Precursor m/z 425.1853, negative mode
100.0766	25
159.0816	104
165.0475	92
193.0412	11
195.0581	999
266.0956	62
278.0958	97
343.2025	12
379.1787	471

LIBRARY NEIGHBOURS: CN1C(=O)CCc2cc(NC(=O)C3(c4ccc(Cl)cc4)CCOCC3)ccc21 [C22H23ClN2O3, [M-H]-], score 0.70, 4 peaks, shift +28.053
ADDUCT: [M+HCOO]-
FORMULA: C20H29ClN2O3
FRAGMENTS: 379.1787 C20H28ClN2O3-, 278.0958 C15H17ClNO2-, 266.0956 C14H17ClNO2-, 195.0581 C11H12ClO-, 165.0475 C10H10Cl-, 159.0816 C11H11O-
SMILES: CC(C)(C)C(=O)NCCC(=O)NCC1(c2ccc(Cl)cc2)CCOCC1
INSTRUMENT: Bruker timsTOF Pro 2
COLLISION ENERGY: 40 eV
CCS: 201.9
